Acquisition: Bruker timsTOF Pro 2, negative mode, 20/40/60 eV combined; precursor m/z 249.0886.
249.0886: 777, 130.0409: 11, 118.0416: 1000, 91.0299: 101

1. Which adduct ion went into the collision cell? [M-H]-
2. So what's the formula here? C13H10N6
3. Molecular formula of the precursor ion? C13H9N6-
4. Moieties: nitrile; pyridine
5. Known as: 6-[({[1,2,4]triazolo[4,3-a]pyridin-3-yl}methyl)amino]pyridine-3-carbonitrile
6. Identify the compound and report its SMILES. N#Cc1ccc(NCc2nnc3ccccn23)nc1
